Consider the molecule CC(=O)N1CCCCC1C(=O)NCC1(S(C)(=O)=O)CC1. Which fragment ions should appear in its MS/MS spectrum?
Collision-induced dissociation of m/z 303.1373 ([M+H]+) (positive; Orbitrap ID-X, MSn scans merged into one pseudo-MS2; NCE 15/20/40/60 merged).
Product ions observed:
m=84.0807;h=1000 = C5H10N+ | m=154.0862;h=723 = C8H12NO2+ | m=126.0913;h=587 = C7H12NO+ | m=56.0494;h=161 = C3H6N+ | m=43.0179;h=48 = C2H3O+ | m=62.0184;h=28 = C2H6S+
